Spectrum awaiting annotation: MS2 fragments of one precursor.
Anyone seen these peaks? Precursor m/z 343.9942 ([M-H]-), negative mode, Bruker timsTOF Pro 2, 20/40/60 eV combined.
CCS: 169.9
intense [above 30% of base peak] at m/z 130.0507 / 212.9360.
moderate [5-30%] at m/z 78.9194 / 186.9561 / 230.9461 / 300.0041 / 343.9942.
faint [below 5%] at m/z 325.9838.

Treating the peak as [M-H]- leaves a neutral of 343.9942 + 1.0073 = 345.0015 Da.
Allowing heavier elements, C13H13BrFNO4 fits at +0.8 ppm (RDBE 7).
Product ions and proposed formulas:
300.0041 C12H12BrFNO2-, loss of carbon dioxide (CO2)
212.9360 C8H3BrFO-, loss of C5H9NO3
186.9561 C7H5BrF-, loss of C6H7NO4
130.0507 C5H8NO3-, loss of C8H4BrFO
78.9194 Br-, loss of C13H12FNO4; bromide
Matched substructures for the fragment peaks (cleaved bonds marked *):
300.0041 *C1COCCN1C(=O)Cc1ccc(F)c(Br)c1
212.9360 *C(=O)Cc1ccc(F)c(Br)c1
186.9561 *Cc1ccc(F)c(Br)c1
130.0507 *N1CCOCC1C(=O)O
It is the C13H13BrFNO4 compound drawn as O=C(O)C1COCCN1C(=O)Cc1ccc(F)c(Br)c1.
